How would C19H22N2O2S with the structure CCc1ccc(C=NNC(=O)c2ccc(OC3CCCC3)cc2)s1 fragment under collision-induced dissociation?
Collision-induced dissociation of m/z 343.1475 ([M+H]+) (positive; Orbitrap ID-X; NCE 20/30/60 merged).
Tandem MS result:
65.038 3 C5H5+
67.054 2 C5H7+
95.049 5 C6H7O+
110.006 2 C5H4NS+
111.026 5 C6H7S+
111.044 3
120.044 4 C7H6NO+
121.028 93 C7H5O2+
123.013 14 C6H5NS+
136.039 10 C7H6NO2+
138.037 43 C7H8NS+
155.064 10 C7H11N2S+
163.050 6 C8H7N2O2+
181.043 7 C8H9N2OS+
189.091 15 C12H13O2+
204.102 2 C12H14NO2+
275.085 32 C14H15N2O2S+
343.147 100 C19H23N2O2S+
